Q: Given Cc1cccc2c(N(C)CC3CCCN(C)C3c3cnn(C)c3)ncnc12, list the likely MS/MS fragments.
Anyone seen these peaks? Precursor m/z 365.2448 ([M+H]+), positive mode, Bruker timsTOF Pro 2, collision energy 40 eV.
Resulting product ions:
(95.0612 139)|(135.0923 92)|(143.0612 68)|
(145.0771 176)|(171.0804 192)|(174.1034 40)|
(178.1343 55)|(186.1033 999)|(192.1501 138)
CCS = 190.3
